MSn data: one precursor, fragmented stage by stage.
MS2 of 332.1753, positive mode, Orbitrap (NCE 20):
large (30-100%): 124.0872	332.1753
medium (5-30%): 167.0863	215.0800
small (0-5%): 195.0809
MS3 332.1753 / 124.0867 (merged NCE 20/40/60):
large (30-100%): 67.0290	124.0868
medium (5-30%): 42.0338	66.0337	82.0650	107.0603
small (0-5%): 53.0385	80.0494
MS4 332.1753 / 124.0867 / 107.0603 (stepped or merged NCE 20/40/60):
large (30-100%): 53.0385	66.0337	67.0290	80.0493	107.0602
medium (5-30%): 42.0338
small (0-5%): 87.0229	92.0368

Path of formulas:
C21H22N3O+, minus C15H12O gives C6H10N3+, minus H3N gives C6H7N2+
Q: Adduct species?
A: [M+H]+
Q: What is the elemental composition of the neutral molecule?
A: C21H21N3O
Q: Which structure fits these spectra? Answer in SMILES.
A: c1ccccc1C(CC(=O)Nc1nc(C)cc(C)n1)c1ccccc1
